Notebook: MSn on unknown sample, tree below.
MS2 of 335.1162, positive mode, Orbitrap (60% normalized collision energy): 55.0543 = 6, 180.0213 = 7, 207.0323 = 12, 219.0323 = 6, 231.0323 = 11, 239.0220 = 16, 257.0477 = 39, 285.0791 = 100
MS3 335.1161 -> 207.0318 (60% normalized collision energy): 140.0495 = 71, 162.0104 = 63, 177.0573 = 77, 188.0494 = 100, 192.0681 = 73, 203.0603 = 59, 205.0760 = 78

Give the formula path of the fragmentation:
C17H20ClN2O3+ -(C7H12O2)-> C10H8ClN2O+
{"adduct": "[M+H]+", "formula": "C17H19ClN2O3", "smiles": "O=C(OC)c1c(NC2CCCCC2)c2cccc(Cl)c2[nH]c1=O", "name": "METHYL 8-CHLORO-4-(CYCLOHEXYLAMINO)-2-OXO-1,2-DIHYDROQUINOLINE-3-CARBOXYLATE"}
